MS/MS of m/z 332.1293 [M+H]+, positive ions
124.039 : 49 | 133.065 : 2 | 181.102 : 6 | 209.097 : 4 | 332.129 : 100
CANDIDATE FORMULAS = C11H24ClFN3O3P (-2.3 ppm), C21H17NO3 (+3.6 ppm), C10H25N3O5S2 (-4.6 ppm); 30 CHNOPSFCl formulas within 5 ppm
FORMULA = C21H17NO3
PRECURSOR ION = C21H18NO3+
SMILES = c1ccccc1C(OC(=O)c1ccncc1)C(=O)c1ccc(C)cc1
INSTRUMENT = Orbitrap ID-X
COLLISION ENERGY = NCE 20
